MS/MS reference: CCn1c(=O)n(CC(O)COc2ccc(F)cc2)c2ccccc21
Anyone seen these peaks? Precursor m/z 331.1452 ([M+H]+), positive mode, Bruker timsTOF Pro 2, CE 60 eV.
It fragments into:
77.039 = 12 | 92.050 = 11 | 95.030 = 17 <C6H4F+> | 103.055 = 23 | 119.061 = 100 | 130.066 = 13 | 147.056 = 29 <C8H7N2O+> | 175.087 = 20 <C10H11N2O+>
